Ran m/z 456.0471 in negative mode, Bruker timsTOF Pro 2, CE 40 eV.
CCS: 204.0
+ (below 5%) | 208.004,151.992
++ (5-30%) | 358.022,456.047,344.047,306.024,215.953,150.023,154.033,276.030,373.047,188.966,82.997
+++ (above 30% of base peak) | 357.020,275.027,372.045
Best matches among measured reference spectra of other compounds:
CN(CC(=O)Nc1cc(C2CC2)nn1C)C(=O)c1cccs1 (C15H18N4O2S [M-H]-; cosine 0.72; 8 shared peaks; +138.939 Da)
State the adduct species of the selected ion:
[M-H]-
Which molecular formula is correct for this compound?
C18H20ClN3O5S2
Top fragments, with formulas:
357.020 C13H12ClN3O5S-, 344.047 C13H15ClN3O4S-, 215.953 C7H3ClNO3S-
Inferred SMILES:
CN(CC(=O)Nc1ccc(Cl)c(S(=O)(=O)N2CCOCC2)c1)C(=O)c1cccs1
What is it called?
N-[4-chloro-3-(morpholine-4-sulfonyl)phenyl]-2-[N-methyl-1-(thiophen-2-yl)formamido]acetamide
